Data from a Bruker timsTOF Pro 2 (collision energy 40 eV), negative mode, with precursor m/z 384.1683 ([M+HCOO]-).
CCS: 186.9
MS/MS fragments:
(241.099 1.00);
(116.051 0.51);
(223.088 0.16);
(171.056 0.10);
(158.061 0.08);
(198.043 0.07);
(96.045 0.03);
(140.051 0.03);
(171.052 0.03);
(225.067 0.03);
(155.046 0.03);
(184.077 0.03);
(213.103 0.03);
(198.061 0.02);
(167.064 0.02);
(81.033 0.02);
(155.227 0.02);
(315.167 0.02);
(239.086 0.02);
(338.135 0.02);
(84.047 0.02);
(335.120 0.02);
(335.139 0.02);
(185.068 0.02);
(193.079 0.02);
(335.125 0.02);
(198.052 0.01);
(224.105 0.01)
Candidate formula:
C18H21N5O2
Functional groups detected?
amide; alcohol; nitrile; benzene ring; piperidine
Annotation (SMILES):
c1(C)cc(C#N)ccc1C(=O)N1CCCC(O)(Cc2nncn2C)C1
